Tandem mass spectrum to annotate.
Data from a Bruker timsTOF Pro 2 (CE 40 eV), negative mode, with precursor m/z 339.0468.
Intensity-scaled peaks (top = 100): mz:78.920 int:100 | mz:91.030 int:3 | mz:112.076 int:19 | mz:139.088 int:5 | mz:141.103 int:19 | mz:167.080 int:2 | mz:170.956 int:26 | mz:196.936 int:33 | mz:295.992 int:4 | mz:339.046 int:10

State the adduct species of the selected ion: [M-H]-
Based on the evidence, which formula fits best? C13H17BrN4O2
Q: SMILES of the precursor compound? CC(C)C1C(=O)NCCN1C(=O)Nc1ccncc1Br
Proper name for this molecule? N-(3-bromopyridin-4-yl)-3-oxo-2-(propan-2-yl)piperazine-1-carboxamide
